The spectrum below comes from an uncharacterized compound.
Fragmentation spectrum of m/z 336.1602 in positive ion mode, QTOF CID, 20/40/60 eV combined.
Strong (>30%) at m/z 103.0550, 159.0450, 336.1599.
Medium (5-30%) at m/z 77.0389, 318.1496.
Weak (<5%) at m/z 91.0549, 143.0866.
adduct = [M+H]+
formula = C21H21NO3
smiles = Cc1cccc2cc(C(=O)N3CCC(CO)(c4ccccc4)C3)oc12
name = [1-(7-methyl-1-benzofuran-2-carbonyl)-3-phenylpyrrolidin-3-yl]methanol
